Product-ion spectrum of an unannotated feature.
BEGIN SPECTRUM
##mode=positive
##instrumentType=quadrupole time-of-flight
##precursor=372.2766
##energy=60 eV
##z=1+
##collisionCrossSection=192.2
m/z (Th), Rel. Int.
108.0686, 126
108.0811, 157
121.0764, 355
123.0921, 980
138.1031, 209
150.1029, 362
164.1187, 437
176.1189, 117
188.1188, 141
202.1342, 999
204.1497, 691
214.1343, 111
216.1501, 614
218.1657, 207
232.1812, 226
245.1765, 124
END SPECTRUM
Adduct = [M+H]+
Formula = C21H33N5O
Groups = amide, tertiary amine, aniline nitrogen, pyrrolidine, pyrimidine
Smiles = CCc1nc(C)cc(N2CC3CN(CC(=O)NC4CCCC4)CC3(C)C2)n1
